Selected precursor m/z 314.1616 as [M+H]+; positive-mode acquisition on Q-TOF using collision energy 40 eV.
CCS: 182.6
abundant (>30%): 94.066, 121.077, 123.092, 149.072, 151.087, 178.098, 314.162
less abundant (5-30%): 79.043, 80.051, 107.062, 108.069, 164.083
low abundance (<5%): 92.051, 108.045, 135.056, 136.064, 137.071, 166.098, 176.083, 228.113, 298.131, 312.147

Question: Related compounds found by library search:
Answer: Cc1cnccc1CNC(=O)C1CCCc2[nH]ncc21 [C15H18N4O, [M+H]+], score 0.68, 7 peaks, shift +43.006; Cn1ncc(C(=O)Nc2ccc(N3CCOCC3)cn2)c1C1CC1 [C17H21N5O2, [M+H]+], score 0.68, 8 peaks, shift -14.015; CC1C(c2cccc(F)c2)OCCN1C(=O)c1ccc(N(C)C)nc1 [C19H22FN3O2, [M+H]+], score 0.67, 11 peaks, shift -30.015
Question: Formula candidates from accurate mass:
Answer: C16H19N5O2 (+1.4 ppm), C11H22F3N5S (-1.5 ppm), C13H20FN5O3 (-2.2 ppm), C10H24ClN5O4 (+8.4 ppm), C13H29ClNO3P (-9.7 ppm); 26 CHNOPSFCl formulas within 10 ppm
Question: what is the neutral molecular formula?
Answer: C16H19N5O2
Question: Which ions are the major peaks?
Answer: 178.098 C9H12N3O+, 151.087 C8H11N2O+, 149.072 C8H9N2O+, 123.092 C7H11N2+, 121.077 C7H9N2+, 108.069 C6H8N2+, 107.062 C6H7N2+, 80.051 C5H6N+
Question: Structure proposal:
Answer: CN(C)c1cc(C(=O)N2CCc3c(ncn(C)c3=O)C2)ccn1
Question: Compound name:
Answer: 7-[2-(dimethylamino)pyridine-4-carbonyl]-3-methyl-3H,4H,5H,6H,7H,8H-pyrido[3,4-d]pyrimidin-4-one
